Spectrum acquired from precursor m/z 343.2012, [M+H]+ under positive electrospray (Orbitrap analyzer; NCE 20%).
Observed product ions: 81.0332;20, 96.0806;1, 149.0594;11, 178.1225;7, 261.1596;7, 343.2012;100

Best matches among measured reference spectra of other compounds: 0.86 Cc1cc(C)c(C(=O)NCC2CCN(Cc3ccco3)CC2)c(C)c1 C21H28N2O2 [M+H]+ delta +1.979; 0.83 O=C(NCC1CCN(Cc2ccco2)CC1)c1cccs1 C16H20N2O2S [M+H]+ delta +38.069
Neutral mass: 342.1943
Which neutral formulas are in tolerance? C17H30ClF3O (+0.6 ppm), C20H26N2O3 (-1.2 ppm), C11H28FN6O3P (-1.5 ppm), C13H31FN4OS2 (+4.7 ppm); 19 CHNOPSFCl formulas within 5 ppm
Formula: C20H26N2O3
Output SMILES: CCOc1ccccc1C(=O)NCC1CCN(Cc2ccco2)CC1
